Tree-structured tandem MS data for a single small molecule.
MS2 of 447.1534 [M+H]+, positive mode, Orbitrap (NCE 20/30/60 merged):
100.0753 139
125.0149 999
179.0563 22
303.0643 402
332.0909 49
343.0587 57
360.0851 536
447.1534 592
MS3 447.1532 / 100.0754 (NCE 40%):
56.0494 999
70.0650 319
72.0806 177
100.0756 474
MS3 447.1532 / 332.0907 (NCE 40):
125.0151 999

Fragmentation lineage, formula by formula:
C20H24ClN6O4+, minus C15H14ClN5O3 gives C5H10NO+
C20H24ClN6O4+, minus C5H9NO2 gives C15H15ClN5O2+
Formula: C20H23ClN6O4
Smiles: Cn1c(=O)n(Cc2ccc(Cl)cc2)c(=O)c2c1nc(CN1CCOCC1)n2CC(N)=O
